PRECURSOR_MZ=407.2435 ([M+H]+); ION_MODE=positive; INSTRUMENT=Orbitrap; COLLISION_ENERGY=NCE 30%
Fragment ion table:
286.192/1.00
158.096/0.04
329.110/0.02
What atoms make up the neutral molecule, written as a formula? C24H30N4O2. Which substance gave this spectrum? 1-(3,5-DIMETHYL-1H-PYRROLE-2-CARBONYL)-N-[2-(5-METHYL-1H-INDOL-3-YL)ETHYL]PIPERIDINE-3-CARBOXAMIDE. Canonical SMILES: Cc1ccc2[nH]cc(CCNC(=O)C3CCCN(C(=O)c4[nH]c(C)cc4C)C3)c2c1.
